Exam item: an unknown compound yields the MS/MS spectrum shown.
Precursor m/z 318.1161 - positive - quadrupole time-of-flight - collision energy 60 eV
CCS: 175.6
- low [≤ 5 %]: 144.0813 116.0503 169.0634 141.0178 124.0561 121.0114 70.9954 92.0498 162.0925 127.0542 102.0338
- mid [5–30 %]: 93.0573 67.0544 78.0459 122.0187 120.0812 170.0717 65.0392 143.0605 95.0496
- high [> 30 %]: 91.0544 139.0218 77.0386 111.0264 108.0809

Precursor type [M+H]+; M(neutral) = 318.1161 - 1.0073 = 317.1088 Da.
Accurate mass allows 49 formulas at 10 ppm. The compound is C17H19NO3S (+0.8 ppm, 9 rings plus double bonds).
Main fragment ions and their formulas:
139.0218 C7H7OS+, loss of C10H13NO2
122.0187 C7H6S+, loss of C10H14NO3
120.0812 C8H10N+, loss of C9H10O3S
111.0264 C6H7S+, loss of C11H13NO3
108.0809 C7H10N+, loss of C10H10O3S
93.0573 C6H7N+, loss of C11H13O3S
91.0544 C7H7+, loss of C10H13NO3S
78.0459 C6H6+, loss of C11H14NO3S
77.0386 C6H5+, loss of C11H15NO3S; phenyl
Matched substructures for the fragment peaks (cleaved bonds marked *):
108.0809 *Nc1ccccc1C
93.0573 *Nc1ccccc1*
Identification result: 3-(4-methylbenzenesulfonyl)-N-(2-methylphenyl)propanamide (C17H19NO3S) with SMILES Cc1ccc(S(=O)(=O)CCC(=O)Nc2ccccc2C)cc1.
